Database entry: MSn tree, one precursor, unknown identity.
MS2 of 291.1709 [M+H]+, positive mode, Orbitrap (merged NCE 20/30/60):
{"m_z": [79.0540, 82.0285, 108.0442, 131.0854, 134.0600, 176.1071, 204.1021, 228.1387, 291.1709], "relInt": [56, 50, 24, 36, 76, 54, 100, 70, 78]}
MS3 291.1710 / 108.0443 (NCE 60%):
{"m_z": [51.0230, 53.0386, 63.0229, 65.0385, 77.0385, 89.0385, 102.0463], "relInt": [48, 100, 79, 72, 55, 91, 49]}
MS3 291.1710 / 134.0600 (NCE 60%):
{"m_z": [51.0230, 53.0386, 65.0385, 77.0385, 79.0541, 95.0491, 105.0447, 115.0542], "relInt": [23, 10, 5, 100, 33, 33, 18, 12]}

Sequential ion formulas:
C16H23N2O3+, minus C10H17NO2 gives C6H6NO+
C16H23N2O3+, minus C8H15NO2 gives C8H8NO+
1. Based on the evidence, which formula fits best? C16H22N2O3
2. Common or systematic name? Phthoxazolin
3. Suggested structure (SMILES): CC(=CC=CC=CCc1cnco1)C(O)C(C)(C)C(N)=O
